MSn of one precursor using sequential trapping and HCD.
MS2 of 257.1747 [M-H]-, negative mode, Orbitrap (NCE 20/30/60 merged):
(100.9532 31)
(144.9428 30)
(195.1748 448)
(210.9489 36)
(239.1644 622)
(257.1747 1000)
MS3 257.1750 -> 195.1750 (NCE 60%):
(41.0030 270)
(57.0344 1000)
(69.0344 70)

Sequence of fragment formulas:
C14H25O4- -(CH2O3)-> C13H23O-
1. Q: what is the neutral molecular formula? C14H26O4
2. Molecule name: Tetradecanedioic acid
3. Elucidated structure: O=C(O)CCCCCCCCCCCCC(=O)O
4. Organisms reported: Pinus radiata, Arabidopsis thaliana
